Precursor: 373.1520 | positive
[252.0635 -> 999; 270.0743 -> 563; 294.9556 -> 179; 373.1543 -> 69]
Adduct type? [M+Na]+. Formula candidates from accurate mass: C21H22N2O3 (-0.8 ppm), C9H22F4N8S (+1.0 ppm), C15H23N6O2P (+2.2 ppm), C14H19FN8O2 (+3.7 ppm), C14H27FN4OS2 (+5.0 ppm); 28 CHNOPSFCl formulas within 5 ppm. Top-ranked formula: C21H22N2O3. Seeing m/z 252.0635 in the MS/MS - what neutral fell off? C8H11N. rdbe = 12. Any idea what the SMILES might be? CCc1cccc2c1c(O)c(C(=O)N(CC)c1ccccc1)c(=O)n2C. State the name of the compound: Paquinimod. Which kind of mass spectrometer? Orbitrap ID-X. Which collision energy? 15% (normalized).
